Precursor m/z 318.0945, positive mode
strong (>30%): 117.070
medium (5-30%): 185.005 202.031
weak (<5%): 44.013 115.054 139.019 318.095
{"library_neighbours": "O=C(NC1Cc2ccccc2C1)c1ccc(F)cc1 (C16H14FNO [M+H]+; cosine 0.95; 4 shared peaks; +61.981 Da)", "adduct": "[M+H]+", "candidate_formulas": "C17H13F2NO3 (+2.8 ppm), C14H18Cl2FN3 (+3.3 ppm), C7H20ClN7OS2 (+4.1 ppm), C11H24ClNO3S2 (-4.4 ppm); 31 CHNOPSFCl formulas within 5 ppm", "formula": "C17H13F2NO3", "rdbe": "11", "groups": "amide; benzene ring", "smiles": "O=C(NC1Cc2ccccc2C1)c1ccc2c(c1)OC(F)(F)O2", "instrument": "Orbitrap ID-X", "collision_energy": "30% (normalized)"}
